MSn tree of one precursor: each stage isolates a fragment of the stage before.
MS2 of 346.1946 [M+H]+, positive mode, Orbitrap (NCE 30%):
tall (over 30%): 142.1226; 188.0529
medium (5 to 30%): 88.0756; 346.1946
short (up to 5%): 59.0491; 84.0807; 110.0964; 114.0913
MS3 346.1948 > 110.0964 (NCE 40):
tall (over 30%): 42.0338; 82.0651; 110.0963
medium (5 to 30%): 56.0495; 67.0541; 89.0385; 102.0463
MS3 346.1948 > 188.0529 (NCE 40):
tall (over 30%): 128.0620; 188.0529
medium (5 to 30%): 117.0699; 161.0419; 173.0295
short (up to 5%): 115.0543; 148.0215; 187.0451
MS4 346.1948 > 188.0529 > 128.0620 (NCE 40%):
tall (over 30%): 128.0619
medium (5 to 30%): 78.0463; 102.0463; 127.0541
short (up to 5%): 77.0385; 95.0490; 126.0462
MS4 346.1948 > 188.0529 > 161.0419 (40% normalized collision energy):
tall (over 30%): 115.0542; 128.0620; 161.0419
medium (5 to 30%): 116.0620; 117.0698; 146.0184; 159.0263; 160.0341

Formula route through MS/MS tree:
C19H28N3OS+ -(C12H16N2OS)-> C7H12N+
C19H28N3OS+ -(C8H18N2O)-> C11H10NS+ -(CH2NS)-> C10H8+
C19H28N3OS+ -(C8H18N2O)-> C11H10NS+ -(CHN)-> C10H9S+
Question: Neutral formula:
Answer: C19H27N3OS
Question: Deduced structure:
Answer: COCCN1CCC(NCc2ccc(-c3scnc3C)cc2)CC1
